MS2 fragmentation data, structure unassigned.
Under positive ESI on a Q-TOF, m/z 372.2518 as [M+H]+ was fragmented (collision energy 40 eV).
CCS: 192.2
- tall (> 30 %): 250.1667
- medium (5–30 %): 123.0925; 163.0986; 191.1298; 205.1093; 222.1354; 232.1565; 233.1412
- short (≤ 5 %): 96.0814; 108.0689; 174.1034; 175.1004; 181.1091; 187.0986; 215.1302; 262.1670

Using [M+H]+, the arithmetic 372.2518 - 1.0073 gives 371.2445 Da for M.
Candidate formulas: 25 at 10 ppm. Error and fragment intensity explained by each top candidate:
C16H30FN7O2 +0.1 ppm, 84%
C17H34N5O2P -1.3 ppm, 84%
C19H29N7O +3.1 ppm, 100%
C19H37N3S2 +4.4 ppm, 77%
C18H33N3O5 +6.7 ppm, 87%
Assigned: C19H29N7O; ppm error +3.1; rings + double bonds 9.
Top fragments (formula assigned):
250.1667 C12H20N5O+, loss of C7H10N2
233.1412 C12H17N4O+, loss of C7H13N3
191.1298 C10H15N4+, loss of C9H15N3O
163.0986 C8H11N4+, loss of C11H19N3O
123.0925 C7H11N2+, loss of C12H19N5O
These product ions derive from c1(CNC2CCN(c3nc(C(=O)NC)nc(C)c3C)C2)nc(C(C)C)c[nH]1, molecular formula C19H29N7O.
